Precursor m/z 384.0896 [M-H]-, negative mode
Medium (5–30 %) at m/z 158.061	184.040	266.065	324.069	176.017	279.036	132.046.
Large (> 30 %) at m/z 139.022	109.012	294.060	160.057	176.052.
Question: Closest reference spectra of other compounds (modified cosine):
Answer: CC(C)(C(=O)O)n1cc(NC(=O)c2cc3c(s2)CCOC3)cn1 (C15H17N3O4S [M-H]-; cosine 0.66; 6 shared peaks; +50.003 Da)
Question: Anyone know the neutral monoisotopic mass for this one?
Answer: 385.0959
Question: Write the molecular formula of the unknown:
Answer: C18H18F3NO3S
Question: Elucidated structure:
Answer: Cc1ccc(CNC(=O)c2cc3c(s2)CCOC3)c(OCC(F)(F)F)c1
Question: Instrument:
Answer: Bruker timsTOF Pro 2
Question: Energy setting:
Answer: 40 eV
Question: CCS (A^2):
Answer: 191.4
